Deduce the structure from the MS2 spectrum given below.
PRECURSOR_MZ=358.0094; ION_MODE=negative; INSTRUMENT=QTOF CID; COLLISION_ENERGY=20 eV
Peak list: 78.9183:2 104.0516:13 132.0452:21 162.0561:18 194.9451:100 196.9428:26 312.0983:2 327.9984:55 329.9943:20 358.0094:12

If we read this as [M-H]-, the neutral should be 358.0094 + 1.0073 = 359.0167 Da.
Allowing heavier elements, C17H14BrNO3 fits at +2.7 ppm (RDBE 11).
My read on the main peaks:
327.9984 C16H11BrNO2-, loss of formaldehyde (CH2O)
194.9451 C8H4BrO-, loss of C9H9NO2
162.0561 C9H8NO2-, loss of C8H5BrO
132.0452 C8H6NO-, loss of C9H7BrO2
104.0516 C7H6N-, loss of C10H7BrO3
Give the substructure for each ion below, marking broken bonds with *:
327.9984 *C(NC(=O)c1cc2cc(Br)ccc2o1)c1ccccc1
194.9451 *c1cc2cc(Br)ccc2o1
162.0561 *C(=O)NC(CO)c1ccccc1
132.0452 *C(=O)NC(*)c1ccccc1
The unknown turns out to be 5-bromo-N-(2-hydroxy-1-phenylethyl)-1-benzofuran-2-carboxamide; its formula is C17H14BrNO3 and its SMILES is O=C(NC(CO)c1ccccc1)c1cc2cc(Br)ccc2o1.
